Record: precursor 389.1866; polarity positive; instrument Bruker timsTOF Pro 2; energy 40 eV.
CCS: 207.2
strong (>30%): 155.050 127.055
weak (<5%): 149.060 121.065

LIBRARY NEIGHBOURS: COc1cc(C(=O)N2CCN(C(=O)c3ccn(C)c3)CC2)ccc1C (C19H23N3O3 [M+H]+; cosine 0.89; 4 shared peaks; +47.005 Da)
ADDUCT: [M+H]+
FORMULA: C24H24N2O3
FRAGMENTS: 155.050 C11H7O+, 149.060 C9H9O2+, 127.055 C10H7+
NAME: methyl 4-{[4-(naphthalene-2-carbonyl)piperazin-1-yl]methyl}benzoate
SMILES: COC(=O)c1ccc(CN2CCN(C(=O)c3ccc4ccccc4c3)CC2)cc1
